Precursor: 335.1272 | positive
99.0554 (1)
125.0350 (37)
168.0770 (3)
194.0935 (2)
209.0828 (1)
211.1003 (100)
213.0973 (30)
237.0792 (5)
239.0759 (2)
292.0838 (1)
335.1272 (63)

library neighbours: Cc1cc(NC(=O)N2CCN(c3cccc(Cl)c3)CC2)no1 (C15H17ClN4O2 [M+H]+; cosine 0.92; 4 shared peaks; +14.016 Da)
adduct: [M+H]+
neutral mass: 334.1197
formula: C16H19ClN4O2
groups: amide, aniline nitrogen, benzene ring, piperazine, imidazole, aryl chloride
smiles: Cc1c(Cl)cccc1N1CCN(C(=O)c2c[nH]c(=O)n2C)CC1
instrument: Bruker timsTOF Pro 2
collision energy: 20 eV
ccs: 181.4
